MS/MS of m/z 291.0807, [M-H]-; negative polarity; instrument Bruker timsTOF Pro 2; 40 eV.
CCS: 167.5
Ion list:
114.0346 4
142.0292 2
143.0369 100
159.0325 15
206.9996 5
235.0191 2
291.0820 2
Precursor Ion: C14H15N2O3S-
Fragments: 206.9996 C9H5NO3S-; 143.0369 C9H5NO-; 114.0346 C8H4N-
Formula: C14H16N2O3S
Groups: sulfonamide; benzene ring; pyridine
Smiles: C1C(CC)CN1S(=O)(=O)c1ccc2[nH]c(=O)ccc2c1
